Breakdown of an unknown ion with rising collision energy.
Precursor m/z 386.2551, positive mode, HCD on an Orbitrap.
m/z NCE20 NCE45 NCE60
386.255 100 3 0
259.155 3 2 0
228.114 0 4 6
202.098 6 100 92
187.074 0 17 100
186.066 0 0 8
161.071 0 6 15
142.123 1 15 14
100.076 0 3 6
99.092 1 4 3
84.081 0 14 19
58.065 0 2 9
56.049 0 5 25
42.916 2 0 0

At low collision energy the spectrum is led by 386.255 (C21H32N5O2+); at high energy, 187.074 (C10H9N3O+) takes over.
adduct	[M+H]+
fragments	202.098 C11H12N3O+; 187.074 C10H9N3O+; 161.071 C9H9N2O+; 142.123 C8H16NO+; 84.081 C5H10N+; 56.049 C3H6N+
formula	C21H31N5O2
smiles	COc1cccc2ncnc(N3CCN(CC4CN(C(C)C)CCO4)CC3)c12
